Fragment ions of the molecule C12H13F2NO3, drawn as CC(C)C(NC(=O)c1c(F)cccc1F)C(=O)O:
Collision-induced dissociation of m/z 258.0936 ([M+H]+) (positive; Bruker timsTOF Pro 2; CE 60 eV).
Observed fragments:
STRONG: 113.0198 [C6H3F2+],141.0149 [C7H3F2O+] | WEAK: 93.0130 [C6H2F+],63.0231 [C5H3+]
CCS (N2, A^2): 148.9
